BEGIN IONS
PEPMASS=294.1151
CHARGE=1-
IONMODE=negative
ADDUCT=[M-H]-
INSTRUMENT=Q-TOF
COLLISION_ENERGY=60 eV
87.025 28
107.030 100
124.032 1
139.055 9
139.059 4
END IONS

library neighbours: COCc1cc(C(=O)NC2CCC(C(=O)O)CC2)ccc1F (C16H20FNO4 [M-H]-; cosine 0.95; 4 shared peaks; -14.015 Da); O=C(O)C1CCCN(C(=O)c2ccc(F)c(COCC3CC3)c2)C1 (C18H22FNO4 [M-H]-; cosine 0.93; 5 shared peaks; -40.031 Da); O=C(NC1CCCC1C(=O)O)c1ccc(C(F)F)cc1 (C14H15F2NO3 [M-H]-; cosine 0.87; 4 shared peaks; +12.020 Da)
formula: C15H18FNO4
fragments: 107.030 C7H4F-
groups: carboxylic acid; amide; methoxy; benzene ring; pyrrolidine; aryl fluoride
smiles: O=C(c1ccc(F)c(COC)c1)N1CCC(C)(C(=O)O)C1
